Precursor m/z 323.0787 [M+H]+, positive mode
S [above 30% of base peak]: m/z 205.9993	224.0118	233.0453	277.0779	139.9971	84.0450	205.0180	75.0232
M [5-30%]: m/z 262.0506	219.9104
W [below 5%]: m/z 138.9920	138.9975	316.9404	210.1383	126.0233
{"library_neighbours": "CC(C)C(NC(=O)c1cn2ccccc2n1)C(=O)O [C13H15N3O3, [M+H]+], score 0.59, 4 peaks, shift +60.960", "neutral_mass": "322.0720", "formula": "C15H15ClN2O4", "precursor_ion": "C15H16ClN2O4+", "fragments": "262.0506 C13H11ClN2O2+, 233.0453 C12H10ClN2O+, 205.9993 C10H5ClNO2+, 205.0180 C10H6ClN2O+, 84.0450 C4H6NO+, 75.0232 C6H3+", "name": "(2S)-2-{[5-(3-chlorophenyl)-1,2-oxazol-3-yl]formamido}-3-methylbutanoic acid", "smiles": "CC(C)C(NC(=O)c1cc(-c2cccc(Cl)c2)on1)C(=O)O", "instrument": "Bruker timsTOF Pro 2", "collision_energy": "40 eV", "ccs": "203.7"}
